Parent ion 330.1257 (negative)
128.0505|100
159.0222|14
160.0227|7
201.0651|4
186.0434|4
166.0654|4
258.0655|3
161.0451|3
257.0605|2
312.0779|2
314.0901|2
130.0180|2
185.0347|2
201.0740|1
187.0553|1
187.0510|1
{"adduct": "[M-H]-", "candidate_formulas": "C11H26ClN3O4S (-0.8 ppm), C12H19ClFN7O (+1.8 ppm), C20H17N3O2 (+2.7 ppm); 56 CHNOPSFCl formulas within 10 ppm", "formula": "C20H17N3O2", "fragments": "201.0651 C11H9N2O2-; 186.0434 C10H6N2O2-; 128.0505 C9H6N-", "rdbe": "14", "smiles": "n1c(C(C)C)oc2ccc(NC(=O)c3cccc4ncccc34)cc12", "instrument": "Bruker timsTOF Pro 2", "collision_energy": "60 eV", "ccs": "188.9"}
